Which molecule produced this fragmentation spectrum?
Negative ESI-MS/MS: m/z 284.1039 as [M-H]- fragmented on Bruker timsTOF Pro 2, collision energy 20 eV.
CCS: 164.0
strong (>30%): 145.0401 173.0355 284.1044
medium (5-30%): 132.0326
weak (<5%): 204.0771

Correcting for [M-H]-, the parent compound comes out at 284.1039 + 1.0073 = 285.1112 Da.
28 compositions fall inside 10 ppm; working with C15H15N3O3 (-0.6 ppm; RDBE 10).
Proposed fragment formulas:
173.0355 C9H5N2O2-, loss of C6H9NO
145.0401 C8H5N2O-, loss of C7H9NO2
132.0326 C7H4N2O-, loss of C8H10NO2
Rough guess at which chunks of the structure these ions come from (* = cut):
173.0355 *C(=O)Cn1ccc(C)c(C#N)c1=O
145.0401 *Cn1ccc(C)c(C#N)c1=O
132.0326 *n1ccc(C)c(C#N)c1=O
These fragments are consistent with 2-(3-cyano-4-methyl-2-oxo-1,2-dihydropyridin-1-yl)-N-[(furan-2-yl)methyl]-N-methylacetamide, C15H15N3O3 (Cc1ccn(CC(=O)N(C)Cc2ccco2)c(=O)c1C#N).
